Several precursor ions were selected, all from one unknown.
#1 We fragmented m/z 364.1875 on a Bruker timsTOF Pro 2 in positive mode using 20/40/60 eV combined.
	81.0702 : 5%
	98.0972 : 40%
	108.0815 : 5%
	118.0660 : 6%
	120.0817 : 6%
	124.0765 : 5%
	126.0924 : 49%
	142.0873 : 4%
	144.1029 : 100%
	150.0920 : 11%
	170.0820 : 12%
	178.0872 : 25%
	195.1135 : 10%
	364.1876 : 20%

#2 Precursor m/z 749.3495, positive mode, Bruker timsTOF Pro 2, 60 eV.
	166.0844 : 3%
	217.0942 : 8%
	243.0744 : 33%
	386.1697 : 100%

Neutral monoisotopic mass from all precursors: 363.1802 from 364.1875 as [M+H]+; 363.1801 from 749.3495 as [2M+Na]+.
Empirical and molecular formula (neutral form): C18H25N3O5. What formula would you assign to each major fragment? from the [M+H]+ precursor, 178.0872 C10H12NO2+; 170.0820 C8H12NO3+; 144.1029 C7H14NO2+; 126.0924 C7H12NO+; 98.0972 C6H12N+. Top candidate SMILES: COCC(=O)Nc1cccc(CNC(=O)N2CCC(C(=O)O)C(C)C2)c1. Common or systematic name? 1-({[3-(2-methoxyacetamido)phenyl]methyl}carbamoyl)-3-methylpiperidine-4-carboxylic acid.
